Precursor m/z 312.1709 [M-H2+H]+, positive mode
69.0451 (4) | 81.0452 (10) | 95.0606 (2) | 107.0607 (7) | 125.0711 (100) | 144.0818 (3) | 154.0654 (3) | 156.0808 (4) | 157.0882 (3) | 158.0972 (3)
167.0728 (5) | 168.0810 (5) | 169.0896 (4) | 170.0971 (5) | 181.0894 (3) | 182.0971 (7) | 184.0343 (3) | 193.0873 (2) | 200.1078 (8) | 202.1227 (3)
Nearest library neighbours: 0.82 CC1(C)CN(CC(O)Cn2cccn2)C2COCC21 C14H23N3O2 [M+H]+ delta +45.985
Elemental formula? C18H23N3O2
Top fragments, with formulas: 200.1078 C13H14NO+, 125.0711 C6H9N2O+, 81.0452 C4H5N2+
Which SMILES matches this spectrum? C(C(O)Cn1cccn1)N1CC2(CCOCC2)c2ccccc21
Instrument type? Bruker timsTOF Pro 2
Which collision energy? 40 eV
CCS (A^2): 173.4
